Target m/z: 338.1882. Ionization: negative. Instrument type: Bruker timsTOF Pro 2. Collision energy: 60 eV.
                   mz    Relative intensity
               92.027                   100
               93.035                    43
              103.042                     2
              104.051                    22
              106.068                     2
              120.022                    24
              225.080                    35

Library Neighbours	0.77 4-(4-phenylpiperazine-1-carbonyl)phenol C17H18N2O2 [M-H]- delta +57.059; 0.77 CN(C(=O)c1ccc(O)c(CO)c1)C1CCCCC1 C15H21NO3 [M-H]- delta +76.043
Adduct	[M-H]-
Neutral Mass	339.1947
Candidate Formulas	C17H26FN3O3 (-1.0 ppm), C20H25N3O2 (+2.4 ppm), C12H30ClN7S (-5.1 ppm), C14H30ClN3O4 (+8.8 ppm), C10H29N9S2 (-9.6 ppm); 29 CHNOPSFCl formulas within 10 ppm
Formula	C20H25N3O2
Rdbe	10
Smiles	CCN1CCN(Cc2ccc(NC(=O)c3ccccc3O)cc2)CC1
